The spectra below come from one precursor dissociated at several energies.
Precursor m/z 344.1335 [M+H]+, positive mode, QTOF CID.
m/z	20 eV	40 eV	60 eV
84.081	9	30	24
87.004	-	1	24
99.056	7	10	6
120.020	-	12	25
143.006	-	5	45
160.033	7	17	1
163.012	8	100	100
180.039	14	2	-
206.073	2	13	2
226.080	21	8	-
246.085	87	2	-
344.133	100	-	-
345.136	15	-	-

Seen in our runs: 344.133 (C14H17F3N5O2+) tops the low-energy scan, 163.012 (C5H2F3N2O+) tops the high-energy scan.
{"fragments": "246.085 C10H11F3N3O+, 180.039 C5H5F3N3O+, 163.012 C5H2F3N2O+, 120.020 C5H2N3O+, 84.081 C5H10N+", "formula": "C14H16F3N5O2", "smiles": "Cn1cc(OC2CCCC2NC(=O)c2[nH]ncc2C(F)(F)F)cn1"}
